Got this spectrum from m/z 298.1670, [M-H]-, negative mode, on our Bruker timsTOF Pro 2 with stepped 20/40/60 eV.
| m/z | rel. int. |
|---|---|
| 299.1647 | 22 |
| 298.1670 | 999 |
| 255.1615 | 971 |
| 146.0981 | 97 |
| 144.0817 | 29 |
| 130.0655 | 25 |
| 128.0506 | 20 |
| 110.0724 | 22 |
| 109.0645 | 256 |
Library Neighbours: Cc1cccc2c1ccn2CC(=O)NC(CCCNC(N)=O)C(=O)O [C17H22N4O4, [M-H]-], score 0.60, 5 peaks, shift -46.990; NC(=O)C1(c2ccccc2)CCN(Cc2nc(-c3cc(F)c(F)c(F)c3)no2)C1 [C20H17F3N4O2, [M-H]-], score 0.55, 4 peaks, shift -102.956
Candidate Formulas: C16H21N5O (-1.1 ppm), C15H25NO5 (+3.4 ppm), C13H22FN5O2 (-4.9 ppm); 16 CHNOPSFCl formulas within 10 ppm
Formula: C16H21N5O
Precursor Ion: C16H20N5O-
Name: 1-[(5-ethyl-1H-1,2,4-triazol-3-yl)methyl]-2-methyl-1,2,3,4-tetrahydroquinoline-4-carboxamide
Smiles: CCc1nc(CN2c3ccccc3C(C(N)=O)CC2C)n[nH]1
